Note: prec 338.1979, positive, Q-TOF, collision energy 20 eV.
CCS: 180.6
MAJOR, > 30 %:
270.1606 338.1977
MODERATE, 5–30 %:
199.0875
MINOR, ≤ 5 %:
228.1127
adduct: [M+H]+
neutral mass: 337.1903
candidate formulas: C11H25ClFN9 (+0.2 ppm), C19H23N5O (+1.1 ppm), C13H25F2N5O3 (-5.7 ppm), C16H33ClNO2P (-9.3 ppm); 24 CHNOPSFCl formulas within 10 ppm
formula: C19H23N5O
fragments: 270.1606 C16H20N3O+; 199.0875 C12H11N2O+
smiles: CC(CNC(=O)c1cc(N(C)C)nc2ccccc12)Cn1ccnc1
